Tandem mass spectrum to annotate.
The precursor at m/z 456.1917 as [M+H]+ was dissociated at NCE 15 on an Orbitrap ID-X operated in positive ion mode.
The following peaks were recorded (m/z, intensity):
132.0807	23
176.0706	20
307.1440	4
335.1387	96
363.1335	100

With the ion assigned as [M+H]+, the free molecule has mass 456.1917 - 1.0073 = 455.1844.
Accurate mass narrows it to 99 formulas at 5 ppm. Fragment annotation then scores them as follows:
C27H25N3O4 -0.2 ppm, 100%
C17H23F2N9O4 +0.7 ppm, 100%
C20H25N9O2S -1.7 ppm, 100%
C22H26ClN7O2 +1.7 ppm, 100%
Coverage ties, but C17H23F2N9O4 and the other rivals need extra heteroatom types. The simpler C27H25N3O4 is right (-0.2 ppm; RDBE 17).
Assign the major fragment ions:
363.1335 C21H19N2O4+, loss of C6H7N
335.1387 C20H19N2O3+, loss of C7H7NO
307.1440 C19H19N2O2+, loss of C8H7NO2
176.0706 C10H10NO2+, loss of C17H16N2O2
132.0807 C9H10N+, loss of C18H16N2O4
The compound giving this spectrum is 1-(4-acetyl-3,4-dihydro-2H-1,4-benzoxazine-2-carbonyl)-N-phenyl-1,2,3,4-tetrahydroquinoline-2-carboxamide, C27H25N3O4, SMILES CC(=O)N1CC(C(=O)N2c3ccccc3CCC2C(=O)Nc2ccccc2)Oc2ccccc21.
